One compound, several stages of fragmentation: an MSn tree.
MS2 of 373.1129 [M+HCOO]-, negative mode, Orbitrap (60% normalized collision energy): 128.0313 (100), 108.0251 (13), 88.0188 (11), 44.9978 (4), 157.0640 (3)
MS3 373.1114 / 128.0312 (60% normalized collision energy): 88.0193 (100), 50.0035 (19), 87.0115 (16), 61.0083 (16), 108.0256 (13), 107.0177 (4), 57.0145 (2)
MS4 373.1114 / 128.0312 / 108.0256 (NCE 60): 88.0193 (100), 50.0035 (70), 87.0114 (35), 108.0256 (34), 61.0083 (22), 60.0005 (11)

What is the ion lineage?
C18H15F2N4O3-, minus C12H11N3O3 gives C6H4F2N-, minus FH gives C6H3FN-
1. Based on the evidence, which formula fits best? C17H14F2N4O
2. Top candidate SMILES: Cn1ncc(NC(=O)Nc2ccc(F)cc2F)c1-c1ccccc1
